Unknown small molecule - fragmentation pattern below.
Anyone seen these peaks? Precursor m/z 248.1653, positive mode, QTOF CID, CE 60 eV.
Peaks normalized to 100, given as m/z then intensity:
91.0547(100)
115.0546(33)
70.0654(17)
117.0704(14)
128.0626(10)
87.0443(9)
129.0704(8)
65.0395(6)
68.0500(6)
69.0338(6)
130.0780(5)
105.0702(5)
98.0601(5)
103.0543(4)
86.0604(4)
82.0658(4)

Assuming [M+H]+, subtracting the adduct gives 248.1653 - 1.0073 = 247.1580 Da for the neutral.
10 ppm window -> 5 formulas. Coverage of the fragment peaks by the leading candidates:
C8H21N7S +0.4 ppm, 11%
C12H22FNO3 -1.4 ppm, 21%
C15H21NO2 +3.2 ppm, 97%
C10H22ClN5 +6.7 ppm, 11%
C8H18FN7O +9.5 ppm, 47%
In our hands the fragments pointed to C15H21NO2: +3.2 ppm, RDBE 6.
So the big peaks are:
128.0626 C10H8+, loss of C5H14NO2
117.0704 C9H9+, loss of C6H13NO2
115.0546 C9H7+, loss of C6H15NO2
91.0547 C7H7+, loss of C8H15NO2; benzyl/tropylium
70.0654 C4H8N+, loss of C11H14O2; pyrrolinium (proline/pyrrolidine immonium)
Everything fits O=C(O)CCCN1CCC(Cc2ccccc2)C1, a C15H21NO2 molecule.
